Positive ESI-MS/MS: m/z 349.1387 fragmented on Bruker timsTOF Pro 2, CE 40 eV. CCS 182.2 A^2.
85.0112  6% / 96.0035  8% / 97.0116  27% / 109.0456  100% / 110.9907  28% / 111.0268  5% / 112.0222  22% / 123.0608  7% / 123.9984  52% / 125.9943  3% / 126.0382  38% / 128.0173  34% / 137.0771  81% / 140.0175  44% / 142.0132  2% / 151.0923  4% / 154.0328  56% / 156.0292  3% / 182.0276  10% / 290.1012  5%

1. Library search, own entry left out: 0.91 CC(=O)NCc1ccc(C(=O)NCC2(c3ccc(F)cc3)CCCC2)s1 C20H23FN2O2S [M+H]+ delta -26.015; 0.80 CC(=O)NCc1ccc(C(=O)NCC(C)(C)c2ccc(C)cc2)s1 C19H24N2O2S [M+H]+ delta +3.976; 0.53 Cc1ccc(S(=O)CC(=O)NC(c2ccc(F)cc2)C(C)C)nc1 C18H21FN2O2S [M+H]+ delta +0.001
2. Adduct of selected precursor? [M+H]+
3. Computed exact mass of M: 348.1308
4. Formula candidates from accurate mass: C16H15F3N6 (+1.1 ppm), C18H21FN2O2S (+1.9 ppm), C8H19F3N8O2S (+3.0 ppm), C11H26Cl2N4O4 (-4.8 ppm); 86 CHNOPSFCl formulas within 10 ppm
5. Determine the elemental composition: C18H21FN2O2S
6. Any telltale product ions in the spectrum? 109.0456 = fluorobenzyl
7. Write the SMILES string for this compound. CC(=O)NCc1ccc(C(=O)NCC(C)(C)c2ccc(F)cc2)s1
